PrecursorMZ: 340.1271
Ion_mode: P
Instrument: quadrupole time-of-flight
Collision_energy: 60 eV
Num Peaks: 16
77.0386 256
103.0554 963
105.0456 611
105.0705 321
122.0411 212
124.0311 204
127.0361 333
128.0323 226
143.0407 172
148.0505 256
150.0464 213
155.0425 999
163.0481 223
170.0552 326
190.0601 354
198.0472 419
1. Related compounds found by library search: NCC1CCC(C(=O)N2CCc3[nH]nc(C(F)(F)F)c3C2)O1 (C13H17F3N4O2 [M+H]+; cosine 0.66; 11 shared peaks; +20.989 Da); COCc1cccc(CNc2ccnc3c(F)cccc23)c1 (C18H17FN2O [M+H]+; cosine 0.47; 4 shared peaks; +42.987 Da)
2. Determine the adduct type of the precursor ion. [M+H]+
3. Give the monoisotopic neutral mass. 339.1195
4. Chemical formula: C16H16F3N3O2
5. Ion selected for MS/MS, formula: C16H17F3N3O2+
6. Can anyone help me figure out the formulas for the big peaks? 198.0472 C8H6F2N3O+; 190.0601 C9H8N3O2+; 163.0481 C6H6F3N2+; 150.0464 C7H5FN3+; 148.0505 C7H6N3O+; 143.0407 C6H5F2N2+; 77.0386 C6H5+
7. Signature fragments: 77.0386 = phenyl
8. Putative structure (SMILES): O=C(C(O)Cc1ccccc1)N1CCc2[nH]nc(C(F)(F)F)c2C1
9. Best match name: (2S)-2-hydroxy-3-phenyl-1-[3-(trifluoromethyl)-1H,4H,5H,6H,7H-pyrazolo[4,3-c]pyridin-5-yl]propan-1-one
